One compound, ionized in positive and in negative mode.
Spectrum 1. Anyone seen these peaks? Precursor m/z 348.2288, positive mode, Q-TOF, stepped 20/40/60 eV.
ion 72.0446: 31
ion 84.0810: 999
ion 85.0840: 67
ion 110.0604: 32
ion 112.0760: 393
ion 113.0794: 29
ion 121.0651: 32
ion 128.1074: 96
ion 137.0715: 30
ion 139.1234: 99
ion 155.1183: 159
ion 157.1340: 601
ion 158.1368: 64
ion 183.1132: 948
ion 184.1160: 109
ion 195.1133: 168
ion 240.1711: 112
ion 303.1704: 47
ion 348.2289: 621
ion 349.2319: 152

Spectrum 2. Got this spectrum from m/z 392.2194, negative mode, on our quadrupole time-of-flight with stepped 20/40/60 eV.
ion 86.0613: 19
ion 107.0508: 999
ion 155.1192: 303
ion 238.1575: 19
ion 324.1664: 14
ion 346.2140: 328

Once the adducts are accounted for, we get 347.2215 from 348.2288 as [M+H]+; 347.2212 from 392.2194 as [M+HCOO]-.
Formula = C19H29N3O3
Fragments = from the [M+HCOO]- precursor, 346.2140 C19H28N3O3-; 155.1192 C8H15N2O-; 107.0508 C7H7O-
Smiles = O=C(NC(C)COc1cccc(C)c1)N1CCCC(C(=O)NCC)C1
